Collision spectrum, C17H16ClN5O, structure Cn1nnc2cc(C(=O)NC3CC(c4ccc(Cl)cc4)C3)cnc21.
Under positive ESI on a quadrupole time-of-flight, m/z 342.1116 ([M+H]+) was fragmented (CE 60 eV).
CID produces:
78.0345;10.6 (C5H4N+)
105.0455;17.0
106.0295;7.0
106.0529;3.7
107.0484;4.9
115.0549;3.1 (C9H7+)
125.0156;4.1 (C7H6Cl+)
128.0632;2.8 (C10H8+)
129.0706;5.7 (C10H9+)
130.0776;4.6 (C10H10+)
134.0598;100.0
148.0753;2.8
161.0473;4.0
161.0696;6.3
163.0626;3.9
177.0780;5.1
178.0739;2.4
189.0657;6.2
204.0888;3.7 (C9H10N5O+)
